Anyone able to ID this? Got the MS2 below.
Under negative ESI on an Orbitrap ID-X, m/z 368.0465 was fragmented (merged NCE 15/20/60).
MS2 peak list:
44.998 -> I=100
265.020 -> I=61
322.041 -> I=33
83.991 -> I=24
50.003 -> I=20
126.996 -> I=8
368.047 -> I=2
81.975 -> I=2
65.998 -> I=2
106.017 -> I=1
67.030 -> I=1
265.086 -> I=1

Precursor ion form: [M+HCOO]-
Which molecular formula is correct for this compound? C14H14ClN3O2S
Deduced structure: CNC(=O)c1nc(C(=O)NCCc2ccc(Cl)cc2)cs1
Name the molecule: N4-[2-(4-CHLOROPHENYL)ETHYL]-N2-METHYL-1,3-THIAZOLE-2,4-DICARBOXAMIDE
